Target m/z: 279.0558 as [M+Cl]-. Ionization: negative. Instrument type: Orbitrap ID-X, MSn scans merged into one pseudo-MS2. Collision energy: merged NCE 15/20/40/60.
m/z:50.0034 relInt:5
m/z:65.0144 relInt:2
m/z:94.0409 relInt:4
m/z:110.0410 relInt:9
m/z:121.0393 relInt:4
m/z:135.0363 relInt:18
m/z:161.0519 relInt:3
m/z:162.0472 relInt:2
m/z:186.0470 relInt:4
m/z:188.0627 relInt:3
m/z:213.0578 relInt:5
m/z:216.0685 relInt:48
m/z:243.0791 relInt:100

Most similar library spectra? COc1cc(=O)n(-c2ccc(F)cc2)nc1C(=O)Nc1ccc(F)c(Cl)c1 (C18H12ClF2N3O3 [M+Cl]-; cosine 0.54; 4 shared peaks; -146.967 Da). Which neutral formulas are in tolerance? C10H19ClF2S (0.0 ppm), C11H17O4P (-0.2 ppm), C11H9FN6 (-3.6 ppm), C5H17ClN6OS (-3.7 ppm); 12 CHNOPSFCl formulas within 5 ppm. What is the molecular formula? C11H9FN6. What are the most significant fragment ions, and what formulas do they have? 243.0791 C11H8FN6-, 213.0578 C11H6FN4-, 110.0410 C6H5FN-. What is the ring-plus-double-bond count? 10. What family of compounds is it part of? Pyrazolopyrimidines / Pyrazolo3,4-dpyrimidines. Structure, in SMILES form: Nc1ncnc2n[nH]c(Nc3ccc(F)cc3)c12.
